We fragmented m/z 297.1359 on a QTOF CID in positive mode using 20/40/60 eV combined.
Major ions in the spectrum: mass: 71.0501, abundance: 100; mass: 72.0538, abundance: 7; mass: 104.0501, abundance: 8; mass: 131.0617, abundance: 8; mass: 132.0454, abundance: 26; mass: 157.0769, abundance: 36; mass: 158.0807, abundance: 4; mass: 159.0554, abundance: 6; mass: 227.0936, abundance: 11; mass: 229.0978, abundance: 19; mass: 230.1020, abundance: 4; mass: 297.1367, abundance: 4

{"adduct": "[M+H]+", "candidate_formulas": "C13H25FO2S2 (+2.1 ppm), C16H16N4O2 (+4.4 ppm), C12H22ClFN2O3 (-5.7 ppm), C21H16N2 (-9.2 ppm); 30 CHNOPSFCl formulas within 10 ppm", "formula": "C16H16N4O2", "fragments": "229.0978 C13H13N2O2+; 227.0936 C12H11N4O+; 157.0769 C10H9N2+; 131.0617 C8H7N2+; 71.0501 C4H7O+", "groups": "benzene ring, pyrazole", "smiles": "c1ccc(C(c2nc(C3CCCO3)no2)n2cccn2)cc1", "name": "3-(oxolan-2-yl)-5-[phenyl(1H-pyrazol-1-yl)methyl]-1,2,4-oxadiazole"}
